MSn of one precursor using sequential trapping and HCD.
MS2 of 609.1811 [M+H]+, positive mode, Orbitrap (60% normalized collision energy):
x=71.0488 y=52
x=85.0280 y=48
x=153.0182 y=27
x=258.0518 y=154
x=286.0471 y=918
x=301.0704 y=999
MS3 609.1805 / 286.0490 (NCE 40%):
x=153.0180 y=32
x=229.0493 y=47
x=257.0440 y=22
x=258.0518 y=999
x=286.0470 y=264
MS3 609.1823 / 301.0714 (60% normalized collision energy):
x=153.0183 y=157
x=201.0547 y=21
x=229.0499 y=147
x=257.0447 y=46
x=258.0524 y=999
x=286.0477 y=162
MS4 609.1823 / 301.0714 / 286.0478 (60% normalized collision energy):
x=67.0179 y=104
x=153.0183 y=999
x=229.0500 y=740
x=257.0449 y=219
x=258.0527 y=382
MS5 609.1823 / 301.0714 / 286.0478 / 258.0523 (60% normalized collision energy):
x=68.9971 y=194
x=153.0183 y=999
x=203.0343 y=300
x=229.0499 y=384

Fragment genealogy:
C28H33O15+, minus C13H23O9 gives C15H10O6+
C28H33O15+, minus C12H20O9 gives C16H13O6+, minus CH3 gives C15H10O6+, minus CO gives C14H10O5+
1. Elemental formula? C28H32O15
2. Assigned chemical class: Phenylpropanoids and polyketides > Flavonoids > Flavonoid glycosides
3. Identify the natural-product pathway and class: Shikimates and Phenylpropanoids / Flavonoids
4. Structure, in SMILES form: COc1ccc(-c2cc(=O)c3c(O)cc(OC4OC(COC5OC(C)C(O)C(O)C5O)C(O)C(O)C4O)cc3o2)cc1O
5. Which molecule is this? diosmin
6. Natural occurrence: Citrus reticulata, Citrus deliciosa, Pratia nummularia, among others
